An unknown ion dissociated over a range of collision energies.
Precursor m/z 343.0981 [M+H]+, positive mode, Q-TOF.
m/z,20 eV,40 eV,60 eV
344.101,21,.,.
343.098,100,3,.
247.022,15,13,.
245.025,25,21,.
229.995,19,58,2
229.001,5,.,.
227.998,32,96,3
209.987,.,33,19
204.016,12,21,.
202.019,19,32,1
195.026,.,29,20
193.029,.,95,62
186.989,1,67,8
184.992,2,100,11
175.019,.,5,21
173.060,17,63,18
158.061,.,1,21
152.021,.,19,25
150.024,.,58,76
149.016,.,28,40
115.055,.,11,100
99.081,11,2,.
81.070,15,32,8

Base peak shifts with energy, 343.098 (C16H21Cl2N2O2+) first, then 115.055 (C9H7+) at the top of the ramp.
{"formula": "C16H20Cl2N2O2", "smiles": "O=C(NC1CCCOCC1)N1CCc2c(Cl)cc(Cl)cc2C1", "name": "5,7-dichloro-N-(oxepan-4-yl)-1,2,3,4-tetrahydroisoquinoline-2-carboxamide"}
